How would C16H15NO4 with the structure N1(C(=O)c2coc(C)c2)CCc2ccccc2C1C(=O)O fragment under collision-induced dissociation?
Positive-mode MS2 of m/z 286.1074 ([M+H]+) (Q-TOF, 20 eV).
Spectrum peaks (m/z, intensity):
286.1084 (3), 240.1024 (48), 132.0810 (49), 109.0288 (100)
CCS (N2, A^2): 163.4
